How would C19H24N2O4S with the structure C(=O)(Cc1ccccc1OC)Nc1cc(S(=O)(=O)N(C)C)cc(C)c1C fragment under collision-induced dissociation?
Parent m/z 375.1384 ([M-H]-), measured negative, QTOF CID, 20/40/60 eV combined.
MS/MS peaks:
high [above 30% of base peak]: 106.043 / 375.139 | mid [5-30%]: 119.074 / 121.066 / 145.053 / 183.036 / 227.087 / 253.066 / 343.113 | low [below 5%]: 147.045 / 235.100
